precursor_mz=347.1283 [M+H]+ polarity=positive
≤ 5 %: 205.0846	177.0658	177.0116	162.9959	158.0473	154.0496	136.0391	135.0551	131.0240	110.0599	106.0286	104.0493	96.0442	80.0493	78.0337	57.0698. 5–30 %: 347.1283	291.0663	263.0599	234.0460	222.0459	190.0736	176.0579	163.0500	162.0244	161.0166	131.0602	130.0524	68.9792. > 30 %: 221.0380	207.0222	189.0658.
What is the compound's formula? C15H18N6O2S. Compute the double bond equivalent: 10. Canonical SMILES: COC(=O)c1cccn2cc(CSc3nnnn3C(C)(C)C)nc12. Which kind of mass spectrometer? Orbitrap ID-X. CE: stepped or merged NCE 20/30/60.
